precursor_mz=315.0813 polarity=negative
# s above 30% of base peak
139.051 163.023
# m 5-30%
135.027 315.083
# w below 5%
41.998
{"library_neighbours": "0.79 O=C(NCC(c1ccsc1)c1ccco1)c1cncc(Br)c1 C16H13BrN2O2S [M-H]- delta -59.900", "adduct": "[M-H]-", "neutral_mass": "316.0882", "candidate_formulas": "C24H12O (-0.8 ppm), C16H16N2O3S (+1.3 ppm), C13H23ClF2S2 (-3.8 ppm), C13H14F6O2 (-3.9 ppm); 34 CHNOPSFCl formulas within 5 ppm", "formula": "C16H16N2O3S", "diagnostic_ions": "41.998 = cyanate", "groups": "amide, furan, thiophene", "smiles": "c1(C(CNC(=O)c2c(C)noc2C)c2ccco2)cccs1", "instrument": "Orbitrap ID-X", "collision_energy": "NCE 20%"}
